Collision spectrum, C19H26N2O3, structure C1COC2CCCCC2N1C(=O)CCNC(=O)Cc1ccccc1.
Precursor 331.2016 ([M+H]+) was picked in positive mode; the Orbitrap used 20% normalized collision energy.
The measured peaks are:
(72.0441 3) C3H6NO+,
(120.0805 6) C8H10N+,
(142.1224 100) C8H16NO+,
(148.0755 3) C9H10NO+,
(190.0863 81) C11H12NO2+,
(331.2016 2) C19H27N2O3+
